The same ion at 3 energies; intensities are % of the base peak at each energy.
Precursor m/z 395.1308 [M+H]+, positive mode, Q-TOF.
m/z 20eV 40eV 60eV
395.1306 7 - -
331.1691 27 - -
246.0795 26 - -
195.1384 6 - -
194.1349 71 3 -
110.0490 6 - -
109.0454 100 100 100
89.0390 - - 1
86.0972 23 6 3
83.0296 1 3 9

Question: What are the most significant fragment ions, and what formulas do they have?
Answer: 109.0454 C7H6F+; 86.0972 C5H12N+
Question: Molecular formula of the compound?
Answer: C16H19FN6O3S
Question: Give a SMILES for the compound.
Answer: CC(C)(C)C(NS(=O)(=O)Cc1ccc(F)cc1)c1nc(-c2nnc[nH]2)no1
